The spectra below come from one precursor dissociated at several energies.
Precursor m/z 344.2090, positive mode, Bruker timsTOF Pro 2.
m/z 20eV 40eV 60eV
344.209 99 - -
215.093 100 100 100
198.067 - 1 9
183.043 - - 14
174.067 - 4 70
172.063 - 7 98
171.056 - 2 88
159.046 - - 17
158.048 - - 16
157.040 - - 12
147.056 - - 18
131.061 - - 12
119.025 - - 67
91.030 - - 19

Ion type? [M+H]+. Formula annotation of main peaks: 215.093 C11H11N4O+, 174.067 C9H8N3O+, 171.056 C10H7N2O+, 157.040 C9H5N2O+, 147.056 C8H7N2O+, 119.025 C6H3N2O+, 91.030 C5H3N2+. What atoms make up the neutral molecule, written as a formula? C18H25N5O2. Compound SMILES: COCC1CCCN(C(=O)Nc2ccc(-n3nc(C)cc3C)nc2)C1. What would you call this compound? N-[6-(3,5-dimethyl-1H-pyrazol-1-yl)pyridin-3-yl]-3-(methoxymethyl)piperidine-1-carboxamide.
